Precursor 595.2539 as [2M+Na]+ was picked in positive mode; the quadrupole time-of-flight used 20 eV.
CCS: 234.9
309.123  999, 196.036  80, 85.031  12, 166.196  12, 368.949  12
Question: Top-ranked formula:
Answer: C16H18N2O3
Question: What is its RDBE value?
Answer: 9
Question: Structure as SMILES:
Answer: OCC1CC(OC)CN1C(=O)c1nccc2ccccc12
